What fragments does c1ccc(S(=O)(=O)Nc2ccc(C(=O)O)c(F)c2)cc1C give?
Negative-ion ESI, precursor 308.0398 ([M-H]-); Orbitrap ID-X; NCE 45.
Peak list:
m/z (Th),INTENSITY (%),assignment
107.050,15,
109.033,40,
110.041,45,C6H5FN-
172.994,12,
198.072,11,
200.087,100,
264.049,99,C13H11FNO2S-
